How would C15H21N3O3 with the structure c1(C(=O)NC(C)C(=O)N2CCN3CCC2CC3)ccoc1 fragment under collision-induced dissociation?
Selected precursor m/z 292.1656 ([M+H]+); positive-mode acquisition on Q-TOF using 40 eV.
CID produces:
**high** 95.013
**mid** 138.056 84.081 72.081
**low** 127.124 82.065 99.092 166.051
CCS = 170.0
